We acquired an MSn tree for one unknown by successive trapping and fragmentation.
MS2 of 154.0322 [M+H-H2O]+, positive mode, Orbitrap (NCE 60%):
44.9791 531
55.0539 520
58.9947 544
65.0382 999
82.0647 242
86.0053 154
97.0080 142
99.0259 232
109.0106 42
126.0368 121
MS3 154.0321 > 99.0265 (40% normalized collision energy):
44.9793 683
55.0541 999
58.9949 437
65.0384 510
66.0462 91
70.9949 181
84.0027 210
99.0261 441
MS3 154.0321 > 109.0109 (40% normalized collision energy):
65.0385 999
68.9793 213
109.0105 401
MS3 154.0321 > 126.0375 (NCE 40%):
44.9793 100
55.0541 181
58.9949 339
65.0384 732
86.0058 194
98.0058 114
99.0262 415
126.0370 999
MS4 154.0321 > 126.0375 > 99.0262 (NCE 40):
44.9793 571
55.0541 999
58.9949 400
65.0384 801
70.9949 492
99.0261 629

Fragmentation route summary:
C7H8NOS+ -(C2HNO)-> C5H7S+
C7H8NOS+ -(CH3NO)-> C6H5S+
C7H8NOS+ -(CO)-> C6H8NS+ -(CHN)-> C5H7S+
1. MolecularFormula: C7H9NO2S
2. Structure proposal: CC(C)c1scnc1C(=O)O
